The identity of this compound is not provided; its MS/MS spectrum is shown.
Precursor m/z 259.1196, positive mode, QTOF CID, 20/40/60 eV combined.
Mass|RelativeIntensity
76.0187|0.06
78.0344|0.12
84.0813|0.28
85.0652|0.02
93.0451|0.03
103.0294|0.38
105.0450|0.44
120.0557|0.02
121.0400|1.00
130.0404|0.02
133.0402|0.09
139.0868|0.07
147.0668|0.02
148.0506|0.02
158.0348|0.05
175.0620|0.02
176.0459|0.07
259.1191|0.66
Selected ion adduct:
[M+H]+
Mass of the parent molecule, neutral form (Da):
258.1117
Dominant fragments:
176.0459 C8H6N3O2+, 139.0868 C7H11N2O+, 133.0402 C7H5N2O+, 121.0400 C6H5N2O+, 105.0450 C6H5N2+, 103.0294 C6H3N2+, 78.0344 C5H4N+, 76.0187 C5H2N+
Give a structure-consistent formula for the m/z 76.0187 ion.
C5H2N+
Neutral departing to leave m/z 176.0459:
C5H9N
Best-fit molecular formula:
C13H14N4O2
Which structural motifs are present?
nitrile, pyridine
What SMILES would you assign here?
CC(C)(C)c1nc(Cn2cc(C#N)ccc2=O)no1
Chemical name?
1-[(5-tert-butyl-1,2,4-oxadiazol-3-yl)methyl]-6-oxo-1,6-dihydropyridine-3-carbonitrile
